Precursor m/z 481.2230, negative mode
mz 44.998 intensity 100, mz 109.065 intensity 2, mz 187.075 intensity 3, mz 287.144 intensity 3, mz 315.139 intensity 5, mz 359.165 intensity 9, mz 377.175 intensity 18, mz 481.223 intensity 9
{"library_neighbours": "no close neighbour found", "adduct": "[M+HCOO]-", "formula": "C24H33FO6", "class": "Steroids and steroid derivatives / Hydroxysteroids", "name": "flurandrenolide", "smiles": "CC1(C)OC2CC3C4CC(F)C5=CC(=O)CCC5(C)C4C(O)CC3(C)C2(C(=O)CO)O1", "instrument": "Orbitrap ID-X, MSn scans merged into one pseudo-MS2", "collision_energy": "merged NCE 20/30/40/60"}
